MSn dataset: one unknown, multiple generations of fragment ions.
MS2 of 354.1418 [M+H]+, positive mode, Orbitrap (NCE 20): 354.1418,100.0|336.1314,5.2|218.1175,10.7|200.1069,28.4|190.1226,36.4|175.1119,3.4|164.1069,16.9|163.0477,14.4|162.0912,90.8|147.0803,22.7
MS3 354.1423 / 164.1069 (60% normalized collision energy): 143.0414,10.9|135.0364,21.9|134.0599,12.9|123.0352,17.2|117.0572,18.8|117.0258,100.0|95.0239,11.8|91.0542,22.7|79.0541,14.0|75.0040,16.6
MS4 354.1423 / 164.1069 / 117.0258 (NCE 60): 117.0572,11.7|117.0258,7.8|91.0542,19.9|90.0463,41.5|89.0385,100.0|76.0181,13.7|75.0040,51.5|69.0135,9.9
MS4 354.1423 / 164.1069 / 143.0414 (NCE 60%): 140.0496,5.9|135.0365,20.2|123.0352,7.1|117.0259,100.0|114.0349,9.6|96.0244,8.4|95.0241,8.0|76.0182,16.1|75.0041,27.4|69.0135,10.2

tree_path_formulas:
C17H19F3N3O2+, minus C7H5F3N2O gives C10H14NO+
- Best-fit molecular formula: C17H18F3N3O2
- Enter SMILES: COc1cccc2c1CN(C(=O)C(C)n1ccc(C(F)(F)F)n1)CC2
